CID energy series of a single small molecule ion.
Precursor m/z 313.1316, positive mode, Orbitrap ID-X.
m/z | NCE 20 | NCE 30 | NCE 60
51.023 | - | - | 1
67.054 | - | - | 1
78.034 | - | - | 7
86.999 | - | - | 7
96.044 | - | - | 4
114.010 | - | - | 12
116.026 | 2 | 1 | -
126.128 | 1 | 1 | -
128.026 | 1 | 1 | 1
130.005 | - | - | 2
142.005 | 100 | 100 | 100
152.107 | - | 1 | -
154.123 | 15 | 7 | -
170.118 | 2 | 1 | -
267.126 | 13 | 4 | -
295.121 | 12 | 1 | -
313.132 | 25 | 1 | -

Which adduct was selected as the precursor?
[M+H]+
Write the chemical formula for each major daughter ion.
295.121 C15H20ClN2O2+, 267.126 C14H20ClN2O+, 154.123 C9H16NO+, 142.005 C6H5ClNO+, 114.010 C5H5ClN+
Which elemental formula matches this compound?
C15H21ClN2O3
Structure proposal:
Cn1cc(Cl)cc1C(=O)N1CCCC(C(C)(C)C(=O)O)C1
